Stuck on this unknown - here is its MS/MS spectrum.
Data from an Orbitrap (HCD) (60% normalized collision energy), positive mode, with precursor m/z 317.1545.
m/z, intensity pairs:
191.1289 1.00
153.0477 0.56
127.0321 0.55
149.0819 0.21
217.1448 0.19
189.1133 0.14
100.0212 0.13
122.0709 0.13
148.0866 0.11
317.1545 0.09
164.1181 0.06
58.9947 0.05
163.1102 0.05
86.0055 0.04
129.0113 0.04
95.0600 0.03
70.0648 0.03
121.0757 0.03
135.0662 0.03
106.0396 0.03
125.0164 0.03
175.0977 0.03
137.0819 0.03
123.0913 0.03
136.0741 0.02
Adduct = [M+H]+
Precursor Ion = C15H21N6S+
Diagnostic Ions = 70.0648 = pyrrolinium (proline/pyrrolidine immonium)
Formula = C15H20N6S
Smiles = c1cc(N2CCN(c3nccs3)CC2)nc(N2CCCC2)n1
